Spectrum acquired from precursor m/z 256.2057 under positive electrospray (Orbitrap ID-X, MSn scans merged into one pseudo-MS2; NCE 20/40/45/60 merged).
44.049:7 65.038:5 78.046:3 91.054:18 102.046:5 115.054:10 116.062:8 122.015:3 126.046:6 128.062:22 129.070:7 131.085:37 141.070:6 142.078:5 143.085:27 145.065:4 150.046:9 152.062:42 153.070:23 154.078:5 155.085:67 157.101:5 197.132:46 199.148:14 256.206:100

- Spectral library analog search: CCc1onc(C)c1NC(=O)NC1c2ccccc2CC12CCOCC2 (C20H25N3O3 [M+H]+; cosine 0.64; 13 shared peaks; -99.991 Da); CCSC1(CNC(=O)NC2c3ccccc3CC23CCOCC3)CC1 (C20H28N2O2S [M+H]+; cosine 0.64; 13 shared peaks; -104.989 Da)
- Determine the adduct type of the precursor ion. [M+H]+
- Which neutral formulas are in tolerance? C8H23F2N7 (+0.5 ppm), C18H25N (-1.1 ppm)
- Empirical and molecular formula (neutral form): C18H25N
- Molecular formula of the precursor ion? C18H26N+
- Double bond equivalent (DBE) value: 7
- What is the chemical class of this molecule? Alkaloids and derivatives > Morphinans
- Substance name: N,3-Dimethylmorphinan
- What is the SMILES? Cc1ccc2c(c1)C13CCCCC1C(C2)N(C)CC3
